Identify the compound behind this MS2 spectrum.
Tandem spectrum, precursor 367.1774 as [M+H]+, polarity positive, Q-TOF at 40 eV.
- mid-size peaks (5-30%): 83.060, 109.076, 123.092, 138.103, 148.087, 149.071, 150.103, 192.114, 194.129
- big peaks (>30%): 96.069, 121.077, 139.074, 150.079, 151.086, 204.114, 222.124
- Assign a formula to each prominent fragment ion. 222.124 C11H16N3O2+; 204.114 C11H14N3O+; 194.129 C10H16N3O+; 151.086 C8H11N2O+; 150.079 C8H10N2O+; 148.087 C8H10N3+; 121.077 C7H9N2+; 96.069 C5H8N2+
- What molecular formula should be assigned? C20H22N4O3
- What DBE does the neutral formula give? 12
- Anyone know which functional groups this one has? amide, benzene ring, pyridine, imidazole
- Resolved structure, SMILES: CC(Oc1cnc2ccccc2c1)C(=O)NC1CCOC1c1nccn1C
- Proposed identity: (2S)-N-[(2RS,3RS)-2-(1-methyl-1H-imidazol-2-yl)oxolan-3-yl]-2-(quinolin-3-yloxy)propanamide
